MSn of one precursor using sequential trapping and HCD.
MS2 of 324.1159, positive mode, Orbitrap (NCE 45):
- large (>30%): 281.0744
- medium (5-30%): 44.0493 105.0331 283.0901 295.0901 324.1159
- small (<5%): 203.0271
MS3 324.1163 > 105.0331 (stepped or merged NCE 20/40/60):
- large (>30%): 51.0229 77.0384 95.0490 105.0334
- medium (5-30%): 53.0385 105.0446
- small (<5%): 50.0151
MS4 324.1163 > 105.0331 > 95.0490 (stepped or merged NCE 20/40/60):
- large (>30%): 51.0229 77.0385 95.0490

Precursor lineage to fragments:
C18H18N3OS+ -(C11H13N3S)-> C7H5O+
ADDUCT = [M+H]+
FORMULA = C18H17N3OS
SMILES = CN1CCc2nc(SCC(=O)c3ccccc3)c(C#N)cc2C1
